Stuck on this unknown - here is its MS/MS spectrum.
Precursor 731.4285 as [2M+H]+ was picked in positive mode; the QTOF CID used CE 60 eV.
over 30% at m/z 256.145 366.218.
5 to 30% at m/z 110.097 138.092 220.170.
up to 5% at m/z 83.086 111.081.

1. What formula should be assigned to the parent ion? C44H55N6O4+
2. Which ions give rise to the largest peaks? 366.218 C22H28N3O2+; 256.145 C15H18N3O+; 220.170 C14H22NO+; 138.092 C8H12NO+; 110.097 C7H12N+; 83.086 C6H11+
3. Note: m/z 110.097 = C7H12N+
4. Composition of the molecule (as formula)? C22H27N3O2
5. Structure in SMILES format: O=C(CC1CCCC1)N1CC2CCCC2(c2nc(-c3ccccc3)no2)C1
